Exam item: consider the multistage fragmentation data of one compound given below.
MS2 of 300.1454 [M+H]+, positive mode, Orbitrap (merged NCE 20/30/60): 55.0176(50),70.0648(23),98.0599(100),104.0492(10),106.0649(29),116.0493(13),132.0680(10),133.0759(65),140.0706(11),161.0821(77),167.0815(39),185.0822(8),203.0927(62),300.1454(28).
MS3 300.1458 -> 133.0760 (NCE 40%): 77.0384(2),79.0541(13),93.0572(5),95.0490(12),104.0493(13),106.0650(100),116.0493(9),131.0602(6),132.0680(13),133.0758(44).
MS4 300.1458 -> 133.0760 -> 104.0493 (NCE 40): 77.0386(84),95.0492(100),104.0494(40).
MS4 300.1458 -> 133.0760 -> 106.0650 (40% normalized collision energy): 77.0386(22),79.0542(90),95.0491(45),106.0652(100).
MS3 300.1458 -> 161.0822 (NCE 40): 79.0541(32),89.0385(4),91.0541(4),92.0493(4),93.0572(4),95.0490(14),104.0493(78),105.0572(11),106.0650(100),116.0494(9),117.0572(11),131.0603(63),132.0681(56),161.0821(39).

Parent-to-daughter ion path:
C15H18N5O2+ -(C7H9NO2)-> C8H9N4+
formula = C15H17N5O2
smiles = O=C(CC1CCCC(=O)N1)Nc1cn(-c2ccccc2)nn1
